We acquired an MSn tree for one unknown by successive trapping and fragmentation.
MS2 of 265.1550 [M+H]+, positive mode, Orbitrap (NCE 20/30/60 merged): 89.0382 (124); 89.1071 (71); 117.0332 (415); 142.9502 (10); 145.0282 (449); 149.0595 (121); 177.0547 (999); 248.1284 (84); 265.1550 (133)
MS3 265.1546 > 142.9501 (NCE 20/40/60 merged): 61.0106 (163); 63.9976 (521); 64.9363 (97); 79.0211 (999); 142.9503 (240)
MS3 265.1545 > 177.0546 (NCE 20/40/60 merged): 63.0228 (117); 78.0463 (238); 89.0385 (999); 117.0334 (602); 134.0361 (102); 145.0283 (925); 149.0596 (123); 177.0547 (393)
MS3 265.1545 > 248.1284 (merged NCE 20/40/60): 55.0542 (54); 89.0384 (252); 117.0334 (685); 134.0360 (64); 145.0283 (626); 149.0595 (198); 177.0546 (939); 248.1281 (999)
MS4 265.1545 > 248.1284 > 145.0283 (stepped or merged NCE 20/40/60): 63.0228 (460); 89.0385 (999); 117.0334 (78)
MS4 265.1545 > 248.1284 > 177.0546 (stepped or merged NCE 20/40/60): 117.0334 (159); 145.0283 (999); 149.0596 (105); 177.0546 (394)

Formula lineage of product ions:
C14H21N2O3+ -(C4H12N2)-> C10H9O3+
C14H21N2O3+ -(H3N)-> C14H18NO3+ -(C5H13NO)-> C9H5O2+
C14H21N2O3+ -(H3N)-> C14H18NO3+ -(C4H9N)-> C10H9O3+
1. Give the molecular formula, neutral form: C14H20N2O3
2. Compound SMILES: COc1cc(C=CC(=O)NCCCCN)ccc1O
3. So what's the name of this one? Feruloylputrescine
4. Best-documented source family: Solanaceae
